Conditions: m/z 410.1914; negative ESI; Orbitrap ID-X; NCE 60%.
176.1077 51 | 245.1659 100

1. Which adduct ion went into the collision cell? [M-H]-
2. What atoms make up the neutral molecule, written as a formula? C23H29N3O2S
3. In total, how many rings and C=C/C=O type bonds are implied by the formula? 11
4. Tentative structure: CSc1cccc(NC(=O)N2CCCC(C)(C(=O)NCc3ccc(C)cc3)C2)c1
5. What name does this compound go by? 3-METHYL-N3-[(4-METHYLPHENYL)METHYL]-N1-[3-(METHYLSULFANYL)PHENYL]PIPERIDINE-1,3-DICARBOXAMIDE
